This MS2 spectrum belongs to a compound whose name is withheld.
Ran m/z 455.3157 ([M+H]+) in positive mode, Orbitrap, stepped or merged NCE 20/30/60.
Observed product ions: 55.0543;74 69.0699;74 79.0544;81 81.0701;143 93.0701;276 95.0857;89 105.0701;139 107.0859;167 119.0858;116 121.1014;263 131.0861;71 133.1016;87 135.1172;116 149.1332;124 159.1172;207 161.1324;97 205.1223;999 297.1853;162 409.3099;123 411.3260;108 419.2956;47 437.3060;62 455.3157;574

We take [M+H]+, so the intact neutral weighs 455.3157 - 1.0073 = 454.3084 Da.
There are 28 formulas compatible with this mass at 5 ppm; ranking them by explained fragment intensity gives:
C29H42O4 +0.3 ppm, 99%
C23H43N4O3P +2.5 ppm, 96%
C24H43ClN4O2 +2.1 ppm, 94%
C22H39FN6O3 +3.6 ppm, 94%
C22H42N6O2S -1.3 ppm, 92%
Best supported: C29H42O4, mass error +0.3 ppm, RDBE 9.
Major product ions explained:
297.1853 C20H25O2+, loss of C9H18O2
205.1223 C13H17O2+, loss of C16H26O2
159.1172 C12H15+, loss of C17H28O4
121.1014 C9H13+, loss of C20H30O4
107.0859 C8H11+, loss of C21H32O4
93.0701 C7H9+, loss of C22H34O4
81.0701 C6H9+, loss of C23H34O4
Candidate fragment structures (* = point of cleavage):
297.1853 *C1CCC2C3=C(C(=O)CC12C)C1(C)CCC(=O)C(C)C1CC3
205.1223 *C(=O)C1=C(*)CCC2C(C)C(=O)CCC12C
107.0859 *C(C)CCC(=C)C(*)C
Which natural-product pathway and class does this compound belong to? Terpenoids > Steroids > Ergostane steroids
In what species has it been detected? Taiwanofungus camphoratus
So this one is Antcin A, C29H42O4, with SMILES C=C(CCC(C)C1CCC2C3=C(C(=O)CC21C)C1(C)CCC(=O)C(C)C1CC3)C(C)C(=O)O.
